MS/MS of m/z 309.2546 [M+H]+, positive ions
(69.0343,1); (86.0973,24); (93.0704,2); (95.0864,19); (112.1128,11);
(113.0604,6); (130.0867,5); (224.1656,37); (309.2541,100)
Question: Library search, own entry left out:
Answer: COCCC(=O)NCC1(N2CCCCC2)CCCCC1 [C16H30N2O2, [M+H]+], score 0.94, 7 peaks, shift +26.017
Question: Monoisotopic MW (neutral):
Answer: 308.2464
Question: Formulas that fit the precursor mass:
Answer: C15H33FN2O3 (-0.6 ppm), C11H32N8S (+0.8 ppm), C18H32N2O2 (+3.1 ppm), C13H33ClN6 (+5.8 ppm), C23H32 (-10.0 ppm); 7 CHNOPSFCl formulas within 10 ppm
Question: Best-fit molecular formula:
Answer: C18H32N2O2
Question: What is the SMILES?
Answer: CC1OCCC1C(=O)NCC1(N2CCCCC2)CCCCC1
Question: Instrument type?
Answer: Bruker timsTOF Pro 2
Question: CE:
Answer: stepped 20/40/60 eV
Question: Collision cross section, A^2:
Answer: 173.1
